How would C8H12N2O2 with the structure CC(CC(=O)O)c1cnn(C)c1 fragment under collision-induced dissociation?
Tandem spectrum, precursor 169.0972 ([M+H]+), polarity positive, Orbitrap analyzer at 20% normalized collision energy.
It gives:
83.0600 : 7 C4H7N2+
97.0758 : 7 C5H9N2+
109.0147 : 4
109.0758 : 80 C6H9N2+
123.0914 : 7 C7H11N2+
125.1071 : 4 C7H13N2+
127.0500 : 4
151.0867 : 2 C8H11N2O+
169.0971 : 100 C8H13N2O2+
